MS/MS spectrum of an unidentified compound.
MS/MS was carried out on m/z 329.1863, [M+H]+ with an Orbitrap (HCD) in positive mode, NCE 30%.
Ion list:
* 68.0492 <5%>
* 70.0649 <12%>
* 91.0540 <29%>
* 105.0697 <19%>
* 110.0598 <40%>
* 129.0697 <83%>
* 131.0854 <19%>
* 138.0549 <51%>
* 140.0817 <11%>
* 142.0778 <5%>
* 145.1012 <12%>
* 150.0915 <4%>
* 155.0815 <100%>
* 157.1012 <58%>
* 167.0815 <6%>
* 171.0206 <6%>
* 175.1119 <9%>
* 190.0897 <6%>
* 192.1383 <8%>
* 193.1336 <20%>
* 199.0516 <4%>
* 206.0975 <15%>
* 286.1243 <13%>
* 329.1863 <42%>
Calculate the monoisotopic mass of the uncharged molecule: 328.1787
Main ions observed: 193.1336 C11H17N2O+; 157.1012 C12H13+; 155.0815 C7H11N2O2+; 138.0549 C7H8NO2+; 131.0854 C10H11+; 129.0697 C10H9+; 110.0598 C6H8NO+; 91.0540 C7H7+
m/z 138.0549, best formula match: C7H8NO2+
What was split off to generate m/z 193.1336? C8H8O2
Anyone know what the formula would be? C19H24N2O3
Degree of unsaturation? 9
What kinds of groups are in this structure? amide, benzene ring
Write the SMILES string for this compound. Cc1noc(C)c1CC(=O)NCC1(c2ccccc2)CCOCC1
